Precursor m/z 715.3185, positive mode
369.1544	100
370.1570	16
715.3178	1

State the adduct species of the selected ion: [2M+Na]+. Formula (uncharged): C17H22N4O4. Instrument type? Bruker timsTOF Pro 2. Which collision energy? 20/40/60 eV combined. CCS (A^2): 246.0.
